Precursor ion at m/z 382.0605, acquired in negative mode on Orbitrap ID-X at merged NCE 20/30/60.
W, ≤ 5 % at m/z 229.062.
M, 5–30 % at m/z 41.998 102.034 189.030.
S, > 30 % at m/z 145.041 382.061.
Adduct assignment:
[M-H]-
Formula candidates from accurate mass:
C13H17F3N3O3PS (-0.7 ppm), C19H14ClN3O4 (+1.3 ppm), C9H23ClN3O7PS (-1.3 ppm), C15H21ClF2NO2PS (-2.5 ppm), C14H14ClF4N3O3 (+4.7 ppm); 79 CHNOPSFCl formulas within 5 ppm
What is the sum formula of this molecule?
C19H14ClN3O4
Translate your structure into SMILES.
C1CN(c2ccccc2Cl)C(=O)C1OC(=O)c1n[nH]c(=O)c2ccccc12
